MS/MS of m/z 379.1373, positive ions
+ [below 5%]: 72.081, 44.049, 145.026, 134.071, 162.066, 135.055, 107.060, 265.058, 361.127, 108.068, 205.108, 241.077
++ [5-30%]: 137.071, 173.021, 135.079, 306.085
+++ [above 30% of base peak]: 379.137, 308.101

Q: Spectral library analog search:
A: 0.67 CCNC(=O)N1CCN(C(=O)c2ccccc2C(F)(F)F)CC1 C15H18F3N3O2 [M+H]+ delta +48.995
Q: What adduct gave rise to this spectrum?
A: [M+H]+
Q: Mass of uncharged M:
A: 378.1304
Q: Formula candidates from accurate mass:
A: C23H20ClFN2 (+0.3 ppm), C18H17F3N4O2 (-0.9 ppm), C10H19ClF4N8O (-1.7 ppm), C12H27O11P (+2.4 ppm), C10H25Cl2FN8S (+4.3 ppm); 63 CHNOPSFCl formulas within 5 ppm
Q: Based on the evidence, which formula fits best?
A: C18H17F3N4O2
Q: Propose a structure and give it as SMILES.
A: CCN1CCN(c2ccc(NC(=O)c3ccc(C(F)(F)F)cc3)cn2)C1=O
Q: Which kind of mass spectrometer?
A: Orbitrap ID-X, MSn scans merged into one pseudo-MS2
Q: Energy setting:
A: stepped or merged NCE 20/40/60
